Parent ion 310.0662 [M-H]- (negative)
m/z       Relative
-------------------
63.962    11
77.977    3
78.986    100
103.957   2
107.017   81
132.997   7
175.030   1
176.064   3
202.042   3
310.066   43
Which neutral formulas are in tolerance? C13H14FN3O3S (-1.7 ppm), C8H18ClN7S2 (-6.1 ppm), C10H15ClF5NO2 (+7.5 ppm); 60 CHNOPSFCl formulas within 10 ppm
MolecularFormula: C13H14FN3O3S
Which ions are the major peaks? 107.017 C3H7O2S-, 78.986 CH3O2S-, 63.962 O2S-
Inferred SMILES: CCS(=O)(=O)CC(=O)Nc1ccc(-n2cccn2)c(F)c1
MS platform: Bruker timsTOF Pro 2
Energy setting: stepped 20/40/60 eV
CCS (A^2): 170.8
